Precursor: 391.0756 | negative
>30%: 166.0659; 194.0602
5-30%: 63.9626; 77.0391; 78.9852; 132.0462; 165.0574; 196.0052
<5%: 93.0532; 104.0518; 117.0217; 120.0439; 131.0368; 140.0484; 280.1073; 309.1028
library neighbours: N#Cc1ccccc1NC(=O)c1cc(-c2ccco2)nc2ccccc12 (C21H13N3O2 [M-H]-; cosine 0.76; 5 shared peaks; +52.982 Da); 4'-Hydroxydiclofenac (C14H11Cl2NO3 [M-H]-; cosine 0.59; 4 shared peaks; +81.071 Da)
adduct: [M-H]-
formula: C21H16N2O4S
smiles: CS(=O)(=O)c1ccccc1NC(=O)c1cc(-c2ccco2)nc2ccccc12
instrument: Bruker timsTOF Pro 2
collision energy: 60 eV
ccs: 191.5
